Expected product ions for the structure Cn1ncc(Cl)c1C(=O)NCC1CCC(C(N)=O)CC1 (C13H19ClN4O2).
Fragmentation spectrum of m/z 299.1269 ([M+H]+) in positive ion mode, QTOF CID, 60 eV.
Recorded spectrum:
MAJOR (above 30% of base peak): 143.0008; 80.0375. MODERATE (5-30%): 79.0289; 80.0623.
CCS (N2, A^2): 197.8
